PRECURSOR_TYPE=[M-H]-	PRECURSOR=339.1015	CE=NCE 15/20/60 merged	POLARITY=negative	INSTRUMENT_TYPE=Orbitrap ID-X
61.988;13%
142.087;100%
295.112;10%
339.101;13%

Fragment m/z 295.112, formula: C14H19N2O3S-
Based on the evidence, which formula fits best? C15H20N2O5S
How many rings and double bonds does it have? 7
Canonical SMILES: CS(=O)(=O)c1ccc(NC(=O)N2CCCC(CC(=O)O)C2)cc1
